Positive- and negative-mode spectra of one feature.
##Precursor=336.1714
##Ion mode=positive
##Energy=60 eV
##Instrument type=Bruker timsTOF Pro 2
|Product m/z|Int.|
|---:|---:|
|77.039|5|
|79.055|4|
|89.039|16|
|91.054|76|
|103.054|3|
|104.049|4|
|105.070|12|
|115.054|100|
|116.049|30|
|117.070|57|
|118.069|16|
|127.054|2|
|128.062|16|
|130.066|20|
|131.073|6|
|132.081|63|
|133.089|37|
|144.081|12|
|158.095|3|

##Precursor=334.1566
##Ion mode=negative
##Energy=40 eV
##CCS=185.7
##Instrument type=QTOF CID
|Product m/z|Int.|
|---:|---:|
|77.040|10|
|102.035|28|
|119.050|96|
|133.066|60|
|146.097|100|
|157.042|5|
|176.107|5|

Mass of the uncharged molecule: 335.1641 from 336.1714 as [M+H]+; 335.1639 from 334.1566 as [M-H]-.
1. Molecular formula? C20H21N3O2
2. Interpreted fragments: from the [M-H]- precursor, 146.097 C10H12N-, 133.066 C9H9O-, 119.050 C8H7O-, 102.035 C7H4N-, 77.040 C6H5-
3. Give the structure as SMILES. CC1(c2ccccc2)CN(C(=O)NCc2cccc(C#N)c2)CCO1
